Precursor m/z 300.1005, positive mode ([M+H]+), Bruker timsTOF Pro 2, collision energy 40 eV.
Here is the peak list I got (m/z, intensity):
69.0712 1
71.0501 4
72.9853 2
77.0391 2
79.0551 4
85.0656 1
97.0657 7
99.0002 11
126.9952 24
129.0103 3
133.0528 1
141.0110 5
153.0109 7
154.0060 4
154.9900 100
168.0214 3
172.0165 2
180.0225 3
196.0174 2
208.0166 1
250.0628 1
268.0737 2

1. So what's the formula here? C14H18ClNO4
2. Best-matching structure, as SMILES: COCC(NC(=O)c1ccc(Cl)c(O)c1)C1CCCO1
